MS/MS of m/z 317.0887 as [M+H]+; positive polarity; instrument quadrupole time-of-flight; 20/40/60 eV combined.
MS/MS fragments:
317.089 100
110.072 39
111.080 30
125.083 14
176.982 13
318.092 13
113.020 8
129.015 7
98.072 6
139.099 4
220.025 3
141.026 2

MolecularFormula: C12H14F2N4O2S
Give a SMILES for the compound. c1(F)cccc(F)c1S(=O)(=O)N(C)Cc1nnc(C)n1C
